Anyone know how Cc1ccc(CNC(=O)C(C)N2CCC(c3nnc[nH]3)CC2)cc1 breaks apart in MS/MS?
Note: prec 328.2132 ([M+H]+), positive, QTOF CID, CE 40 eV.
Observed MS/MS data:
105.070  2%; 110.097  8%; 122.072  16%; 136.087  5%; 179.130  100%
CCS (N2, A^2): 187.1
